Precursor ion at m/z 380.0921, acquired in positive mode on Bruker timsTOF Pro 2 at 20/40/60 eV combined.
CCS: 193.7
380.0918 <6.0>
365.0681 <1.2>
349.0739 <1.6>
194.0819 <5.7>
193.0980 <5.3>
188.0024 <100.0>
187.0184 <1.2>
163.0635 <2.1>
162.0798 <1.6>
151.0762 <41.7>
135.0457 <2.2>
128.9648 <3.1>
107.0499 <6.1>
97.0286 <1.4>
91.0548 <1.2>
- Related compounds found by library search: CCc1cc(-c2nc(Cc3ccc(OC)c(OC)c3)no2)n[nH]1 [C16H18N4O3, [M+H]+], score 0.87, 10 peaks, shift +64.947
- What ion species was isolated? [M+H]+
- Formula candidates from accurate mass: C16H17N3O6S (+2.7 ppm), C16H17F4NO3S (-4.5 ppm), C17H10FN7O3 (+5.0 ppm), C22H12F3NO2 (+7.4 ppm); 141 CHNOPSFCl formulas within 10 ppm
- Which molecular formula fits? C16H17N3O6S
- What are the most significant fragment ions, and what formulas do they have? 193.0980 C10H13N2O2+; 151.0762 C9H11O2+; 128.9648 C4HO3S+; 107.0499 C7H7O+
- Contained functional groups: methoxy; sulfonamide; benzene ring; furan
- Which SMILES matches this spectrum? COc1ccc(Cc2noc(-c3cc(S(N)(=O)=O)oc3C)n2)cc1OC
- Compound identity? 4-{3-[(3,4-dimethoxyphenyl)methyl]-1,2,4-oxadiazol-5-yl}-5-methylfuran-2-sulfonamide
